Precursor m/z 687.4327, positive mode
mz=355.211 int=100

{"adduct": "[2M+Na]+", "formula": "C18H28N4O2", "fragments": "355.211 C18H28N4NaO2+", "rdbe": "7", "instrument": "Bruker timsTOF Pro 2", "collision_energy": "stepped 20/40/60 eV", "ccs": "246.6"}
